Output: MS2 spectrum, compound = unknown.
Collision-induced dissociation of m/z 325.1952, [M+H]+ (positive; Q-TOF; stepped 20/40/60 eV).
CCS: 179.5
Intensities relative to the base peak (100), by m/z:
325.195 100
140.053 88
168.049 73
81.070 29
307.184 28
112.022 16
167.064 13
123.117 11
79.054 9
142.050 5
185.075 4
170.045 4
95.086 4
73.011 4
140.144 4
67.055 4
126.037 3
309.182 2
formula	C17H28N2O2S
groups	amide; alcohol; thiazole
smiles	Cc1csc(CCCC(=O)NC(C(C)C)C2(CO)CCC2)n1
